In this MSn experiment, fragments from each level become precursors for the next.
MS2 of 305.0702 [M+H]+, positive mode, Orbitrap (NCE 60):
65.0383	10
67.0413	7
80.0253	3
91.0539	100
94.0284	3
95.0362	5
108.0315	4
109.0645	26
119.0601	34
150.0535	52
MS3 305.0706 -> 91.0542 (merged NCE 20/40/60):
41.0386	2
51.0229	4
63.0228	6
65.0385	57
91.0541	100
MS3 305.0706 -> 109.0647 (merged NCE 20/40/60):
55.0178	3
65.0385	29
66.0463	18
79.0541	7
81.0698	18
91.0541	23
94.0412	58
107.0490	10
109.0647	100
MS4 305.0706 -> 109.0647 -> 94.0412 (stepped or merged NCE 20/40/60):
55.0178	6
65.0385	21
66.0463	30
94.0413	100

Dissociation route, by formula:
C13H13N4O3S+ -(C6H6N4O3S)-> C7H7+
Neutral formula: C13H12N4O3S. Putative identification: 3-(2-furyl)-1-[(4-methylphenyl)sulfonyl]-1H-1,2,4-triazol-5-ylamine. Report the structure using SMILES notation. Cc1ccc(S(=O)(=O)n2nc(-c3ccco3)nc2N)cc1.
